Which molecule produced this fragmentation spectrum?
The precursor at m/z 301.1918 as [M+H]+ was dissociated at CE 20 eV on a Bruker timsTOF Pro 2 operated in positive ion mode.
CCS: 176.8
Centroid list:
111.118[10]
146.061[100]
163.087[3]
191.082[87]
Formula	C18H24N2O2
Groups	amide; nitrile; benzene ring
Smiles	CC1CCC(C)(NC(=O)C(C)Oc2cccc(C#N)c2)CC1
